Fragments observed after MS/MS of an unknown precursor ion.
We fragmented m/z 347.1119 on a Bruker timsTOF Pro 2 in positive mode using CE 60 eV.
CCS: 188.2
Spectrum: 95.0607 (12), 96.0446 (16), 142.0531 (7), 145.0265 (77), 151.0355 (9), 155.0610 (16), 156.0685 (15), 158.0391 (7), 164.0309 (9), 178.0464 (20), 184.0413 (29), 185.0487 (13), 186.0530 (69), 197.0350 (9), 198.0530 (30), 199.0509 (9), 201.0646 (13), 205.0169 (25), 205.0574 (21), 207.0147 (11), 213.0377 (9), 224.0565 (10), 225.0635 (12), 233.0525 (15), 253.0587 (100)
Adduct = [M+H]+
Fragments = 253.0587 C12H8F3N2O+, 233.0525 C12H7F2N2O+, 225.0635 C11H8F3N2+, 224.0565 C11H7F3N2+, 205.0574 C11H7F2N2+, 156.0685 C10H8N2+, 145.0265 C7H4F3+, 95.0607 C5H7N2+
Formula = C17H13F3N4O
Smiles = c1cc(NC(=O)c2cnn(-c3cccc(C(F)(F)F)c3)c2C)ccn1
